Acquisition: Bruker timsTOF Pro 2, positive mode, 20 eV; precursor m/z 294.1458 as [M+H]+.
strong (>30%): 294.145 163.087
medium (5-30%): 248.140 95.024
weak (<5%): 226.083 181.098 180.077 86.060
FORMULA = C14H19N3O4
SMILES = O=C(O)C1CN(C(=O)c2ccn(C3CCCC3)n2)CCO1
